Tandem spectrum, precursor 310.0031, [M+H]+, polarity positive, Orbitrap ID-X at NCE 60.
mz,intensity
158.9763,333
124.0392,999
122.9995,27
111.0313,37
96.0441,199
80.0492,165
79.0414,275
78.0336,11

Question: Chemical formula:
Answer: C14H9Cl2NO3
Question: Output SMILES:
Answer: O=C(COC(=O)c1ccncc1)c1ccc(Cl)c(Cl)c1
